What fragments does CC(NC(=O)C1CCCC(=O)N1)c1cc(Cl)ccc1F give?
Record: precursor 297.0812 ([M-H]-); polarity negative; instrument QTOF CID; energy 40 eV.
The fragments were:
strong (>30%): 128.992 [C6H3ClF-] 144.045 [C9H6NO-] 153.011
medium (5-30%): 96.045 [C5H6NO-] 167.083 [C8H11N2O2-] 180.022 [C9H7ClNO-]
weak (<5%): 123.057 [C6H7N2O-] 126.996 168.022 [C8H7ClNO-] 176.028 177.009 178.006 [C9H5ClNO-]
